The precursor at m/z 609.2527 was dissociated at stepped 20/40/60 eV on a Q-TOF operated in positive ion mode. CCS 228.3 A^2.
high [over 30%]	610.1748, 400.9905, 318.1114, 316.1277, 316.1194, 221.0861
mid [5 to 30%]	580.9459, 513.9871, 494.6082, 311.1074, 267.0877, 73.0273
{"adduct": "[2M+Na]+", "formula": "C13H19N5OS", "precursor_ion": "C26H38N10NaO2S2+", "rdbe": "7"}
